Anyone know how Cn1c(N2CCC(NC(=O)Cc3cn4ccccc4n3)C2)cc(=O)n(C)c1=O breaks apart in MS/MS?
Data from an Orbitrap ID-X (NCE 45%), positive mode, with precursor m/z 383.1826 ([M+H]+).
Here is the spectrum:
m/z (Th),Rel. Int.,Ion
70.0650,8,C4H8N+
71.0490,4,
131.0602,46,C8H7N2+
151.0864,15,
158.0711,6,C9H8N3+
159.0550,100,C9H7N2O+
168.1130,4,C8H14N3O+
173.0709,3,C10H9N2O+
176.0819,7,C9H10N3O+
208.1080,40,C10H14N3O2+
225.1346,6,C10H17N4O2+
245.1395,5,C13H17N4O+
